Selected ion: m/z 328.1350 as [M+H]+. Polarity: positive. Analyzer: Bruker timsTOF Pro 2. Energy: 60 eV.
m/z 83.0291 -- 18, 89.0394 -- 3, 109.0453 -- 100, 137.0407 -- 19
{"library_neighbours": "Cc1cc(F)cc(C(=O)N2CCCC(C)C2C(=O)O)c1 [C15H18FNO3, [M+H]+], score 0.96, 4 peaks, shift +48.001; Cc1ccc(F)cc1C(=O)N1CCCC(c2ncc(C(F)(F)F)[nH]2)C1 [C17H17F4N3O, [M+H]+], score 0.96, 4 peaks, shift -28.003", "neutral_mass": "327.1271", "formula": "C19H18FNO3", "groups": "carboxylic acid; amide; benzene ring; pyrrolidine; aryl fluoride", "smiles": "c1ccc(C(=O)N2CC(C(=O)O)C(c3ccccc3)C2)c(C)c1F"}
